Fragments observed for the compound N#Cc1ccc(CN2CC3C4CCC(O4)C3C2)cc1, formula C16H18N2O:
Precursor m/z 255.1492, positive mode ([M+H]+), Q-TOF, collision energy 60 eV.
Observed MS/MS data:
63.0229, 3; 77.0387, 5; 80.0501, 3; 82.0652, 6; 89.0387, 92;
91.0544, 2; 93.0571, 3; 116.0498, 100
Collision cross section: 163.2
